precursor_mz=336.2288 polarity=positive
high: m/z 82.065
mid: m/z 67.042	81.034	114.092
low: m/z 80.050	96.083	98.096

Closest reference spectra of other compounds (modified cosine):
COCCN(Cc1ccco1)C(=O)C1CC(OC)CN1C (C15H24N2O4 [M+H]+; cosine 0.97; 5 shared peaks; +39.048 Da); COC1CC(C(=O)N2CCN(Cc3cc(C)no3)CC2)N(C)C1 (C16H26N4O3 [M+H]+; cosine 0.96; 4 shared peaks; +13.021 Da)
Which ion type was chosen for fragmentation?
[M+H]+
What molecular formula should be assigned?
C18H29N3O3
Main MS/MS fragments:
114.092 C6H12NO+, 82.065 C5H8N+, 67.042 C4H5N+
SMILES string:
COC1CC(C(=O)N(Cc2ccco2)C2CCN(C)CC2)N(C)C1
MS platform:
Bruker timsTOF Pro 2
Energy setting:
60 eV
CCS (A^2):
180.6
